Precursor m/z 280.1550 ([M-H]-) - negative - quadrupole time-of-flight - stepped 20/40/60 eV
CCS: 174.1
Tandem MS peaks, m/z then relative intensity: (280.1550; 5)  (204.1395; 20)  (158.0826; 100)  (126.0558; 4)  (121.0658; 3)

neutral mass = 281.1627
formula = C15H23NO4
rdbe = 5
smiles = COC1CC(CC(=O)O)N(C(=O)CC2=CCCCC2)C1
